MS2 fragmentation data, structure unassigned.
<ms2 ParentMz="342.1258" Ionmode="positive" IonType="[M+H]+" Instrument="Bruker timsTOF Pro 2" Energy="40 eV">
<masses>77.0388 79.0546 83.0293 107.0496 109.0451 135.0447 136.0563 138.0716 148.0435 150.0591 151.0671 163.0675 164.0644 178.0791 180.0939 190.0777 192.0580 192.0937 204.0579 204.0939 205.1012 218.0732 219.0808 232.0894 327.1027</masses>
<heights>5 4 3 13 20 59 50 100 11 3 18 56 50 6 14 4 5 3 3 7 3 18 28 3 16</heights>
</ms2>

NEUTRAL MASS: 341.1176
DIAGNOSTIC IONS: 109.0451 = fluorobenzyl; 77.0388 = phenyl
FORMULA: C18H16FN3O3
GROUPS: aniline nitrogen, benzene ring, aryl fluoride
NAME: N-{[5-(2,3-dihydro-1,4-benzodioxin-2-yl)-1,2,4-oxadiazol-3-yl]methyl}-4-fluoro-3-methylaniline
SMILES: c12ccccc1OCC(c1nc(CNc3ccc(F)c(C)c3)no1)O2
